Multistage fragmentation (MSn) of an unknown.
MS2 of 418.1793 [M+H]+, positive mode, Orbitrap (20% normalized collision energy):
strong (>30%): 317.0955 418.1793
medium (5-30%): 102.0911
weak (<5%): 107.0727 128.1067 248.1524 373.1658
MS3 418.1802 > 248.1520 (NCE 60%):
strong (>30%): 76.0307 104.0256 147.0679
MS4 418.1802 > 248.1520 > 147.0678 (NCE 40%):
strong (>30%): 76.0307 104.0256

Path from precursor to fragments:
C21H28N3O4S+ -(C7H8NO2S)-> C14H20N2O2+ -(C5H11NO)-> C9H9NO+
Molecular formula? C21H27N3O4S
Which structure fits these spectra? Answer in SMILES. CC1CN(CCNC(=O)c2cccc(S(=O)(=O)N(C)c3ccccc3)c2)CCO1
